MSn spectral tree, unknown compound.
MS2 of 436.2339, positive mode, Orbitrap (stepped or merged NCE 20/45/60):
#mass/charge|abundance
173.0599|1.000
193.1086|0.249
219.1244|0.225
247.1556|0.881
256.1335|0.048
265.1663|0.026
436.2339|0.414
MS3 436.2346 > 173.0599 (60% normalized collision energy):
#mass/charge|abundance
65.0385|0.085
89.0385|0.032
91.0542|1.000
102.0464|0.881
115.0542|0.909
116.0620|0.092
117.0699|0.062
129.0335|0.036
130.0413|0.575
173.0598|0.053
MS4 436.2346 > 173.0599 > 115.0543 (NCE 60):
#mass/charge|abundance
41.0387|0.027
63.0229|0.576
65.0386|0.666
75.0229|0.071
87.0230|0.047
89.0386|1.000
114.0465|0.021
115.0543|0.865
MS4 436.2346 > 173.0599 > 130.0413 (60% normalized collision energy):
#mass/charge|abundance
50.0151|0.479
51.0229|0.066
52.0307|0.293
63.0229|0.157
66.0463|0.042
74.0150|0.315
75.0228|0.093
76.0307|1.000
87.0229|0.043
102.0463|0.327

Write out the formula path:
C24H30N5O3+ -(C13H21N5O)-> C11H9O2+ -(C2H2O2)-> C9H7+
C24H30N5O3+ -(C13H21N5O)-> C11H9O2+ -(C2H3O)-> C9H6O+
adduct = [M+H]+
formula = C24H29N5O3
smiles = CCc1ccc2occ(C(=O)NC3CCCN(c4cc(N5CCOCC5)ncn4)C3)c2c1
